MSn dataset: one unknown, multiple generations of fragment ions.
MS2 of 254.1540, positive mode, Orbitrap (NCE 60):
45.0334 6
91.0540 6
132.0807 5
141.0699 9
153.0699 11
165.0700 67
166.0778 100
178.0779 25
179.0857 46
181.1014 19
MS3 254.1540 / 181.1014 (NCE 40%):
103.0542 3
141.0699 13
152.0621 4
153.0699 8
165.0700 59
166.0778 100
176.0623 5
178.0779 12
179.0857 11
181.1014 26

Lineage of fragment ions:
C17H20NO+, minus C3H7NO gives C14H13+
1. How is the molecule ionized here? [M+H]+
2. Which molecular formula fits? C17H19NO
3. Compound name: Nefopam
4. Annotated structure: CN1CCOC(c2ccccc2)c2ccccc2C1
